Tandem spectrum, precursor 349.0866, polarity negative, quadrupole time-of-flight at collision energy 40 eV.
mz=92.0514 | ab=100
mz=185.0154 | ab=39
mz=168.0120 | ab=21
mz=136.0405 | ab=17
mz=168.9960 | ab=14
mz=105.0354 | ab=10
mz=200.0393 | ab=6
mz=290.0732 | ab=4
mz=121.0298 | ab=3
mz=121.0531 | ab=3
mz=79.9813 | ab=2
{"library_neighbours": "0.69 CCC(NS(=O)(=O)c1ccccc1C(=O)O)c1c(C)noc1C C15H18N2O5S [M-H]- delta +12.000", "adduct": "[M-H]-", "candidate_formulas": "C16H18N2O5S (+0.7 ppm), C12H24ClFO6S (-7.8 ppm), C14H12F6N4 (-7.8 ppm); 111 CHNOPSFCl formulas within 10 ppm", "formula": "C16H18N2O5S", "smiles": "O(C)c1ccc(C)cc1S(=O)(=O)NCCc1cccc(C(=O)O)n1"}
